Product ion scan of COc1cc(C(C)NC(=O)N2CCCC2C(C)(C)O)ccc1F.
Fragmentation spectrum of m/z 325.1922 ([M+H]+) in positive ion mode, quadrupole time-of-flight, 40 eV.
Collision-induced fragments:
112.113 100 [C7H14N+]; 153.072 37 [C9H10FO+]; 138.049 8 [C8H7FO+]; 84.081 7 [C5H10N+]; 97.089 5 [C6H11N+]; 103.055 3; 96.081 3 [C6H10N+]; 95.086 3 [C7H11+]; 155.119 2 [C8H15N2O+]
CCS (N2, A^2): 181.1
